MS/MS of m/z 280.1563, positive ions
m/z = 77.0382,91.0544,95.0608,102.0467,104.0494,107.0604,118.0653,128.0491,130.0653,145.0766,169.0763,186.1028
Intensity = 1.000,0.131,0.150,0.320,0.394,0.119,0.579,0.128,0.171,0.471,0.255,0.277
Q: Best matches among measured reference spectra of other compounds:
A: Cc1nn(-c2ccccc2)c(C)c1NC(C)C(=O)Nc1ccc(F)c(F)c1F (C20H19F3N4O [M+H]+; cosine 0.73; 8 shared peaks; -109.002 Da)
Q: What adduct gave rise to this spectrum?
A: [M+H]+
Q: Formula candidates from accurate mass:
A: C16H17N5 (+2.2 ppm), C8H18F5N5 (+2.8 ppm), C8H21N7O2S (+4.6 ppm), C15H21NO4 (+7.0 ppm), C13H21N5S (-9.8 ppm); 14 CHNOPSFCl formulas within 10 ppm
Q: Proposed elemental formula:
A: C16H17N5
Q: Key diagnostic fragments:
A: 77.0382 = phenyl
Q: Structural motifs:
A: benzene ring; pyrazole; pyrimidine
Q: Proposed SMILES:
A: c1(CNc2c(C)nn(-c3ccccc3)c2C)ncccn1
Q: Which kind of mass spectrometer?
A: Bruker timsTOF Pro 2
Q: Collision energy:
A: 60 eV
Q: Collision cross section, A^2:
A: 166.5
